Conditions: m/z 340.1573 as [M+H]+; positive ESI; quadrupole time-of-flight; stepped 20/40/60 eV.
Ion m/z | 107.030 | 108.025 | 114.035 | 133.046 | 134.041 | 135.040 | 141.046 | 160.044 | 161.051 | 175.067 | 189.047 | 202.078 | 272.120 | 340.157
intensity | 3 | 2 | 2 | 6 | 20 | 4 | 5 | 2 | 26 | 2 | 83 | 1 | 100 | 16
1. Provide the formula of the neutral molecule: C18H18FN5O
2. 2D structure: O=C(c1ccc(-n2cccn2)c(F)c1)N1CCCC1Cn1cccn1
